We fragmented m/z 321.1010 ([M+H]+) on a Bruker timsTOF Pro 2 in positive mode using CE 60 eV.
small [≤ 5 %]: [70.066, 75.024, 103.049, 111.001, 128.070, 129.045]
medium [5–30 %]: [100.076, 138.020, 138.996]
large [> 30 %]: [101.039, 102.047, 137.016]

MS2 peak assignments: 100.076 C5H10NO+; 75.024 C6H3+. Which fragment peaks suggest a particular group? 70.066 = pyrrolinium (proline/pyrrolidine immonium). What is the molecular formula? C16H17ClN2O3. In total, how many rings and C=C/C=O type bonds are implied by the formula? 9. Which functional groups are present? carboxylic acid, tertiary amine, benzene ring, pyrrolidine, aryl chloride. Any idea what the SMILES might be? Cc1nc(CN2CCCC2C(=O)O)oc1-c1ccc(Cl)cc1.
